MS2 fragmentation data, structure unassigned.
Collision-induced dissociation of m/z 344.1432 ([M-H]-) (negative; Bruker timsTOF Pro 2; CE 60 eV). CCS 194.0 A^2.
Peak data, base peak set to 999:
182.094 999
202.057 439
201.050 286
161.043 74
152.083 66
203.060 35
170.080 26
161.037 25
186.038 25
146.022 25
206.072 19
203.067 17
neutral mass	345.1511
precursor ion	C18H22N3O2S-
formula	C18H23N3O2S
rdbe	9
smiles	CCc1ccc(-c2csc(NC(=O)C3COCCN3CC)n2)cc1
